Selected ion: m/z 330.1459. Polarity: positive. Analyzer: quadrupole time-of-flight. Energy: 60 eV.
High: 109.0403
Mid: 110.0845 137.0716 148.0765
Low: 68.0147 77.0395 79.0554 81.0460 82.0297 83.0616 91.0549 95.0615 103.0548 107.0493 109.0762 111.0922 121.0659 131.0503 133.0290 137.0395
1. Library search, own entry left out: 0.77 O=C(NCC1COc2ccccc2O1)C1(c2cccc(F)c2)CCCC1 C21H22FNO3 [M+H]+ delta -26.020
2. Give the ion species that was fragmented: [M+H]+
3. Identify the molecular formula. C17H19N3O4
4. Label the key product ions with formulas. 148.0765 C9H10NO+, 137.0716 C7H9N2O+, 131.0503 C9H7O+, 110.0845 C6H10N2+, 109.0403 C5H5N2O+
5. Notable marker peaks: 77.0395 = phenyl
6. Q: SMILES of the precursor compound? CCn1cc(C(=O)N2CCOc3ccccc3C2C(=O)O)c(C)n1
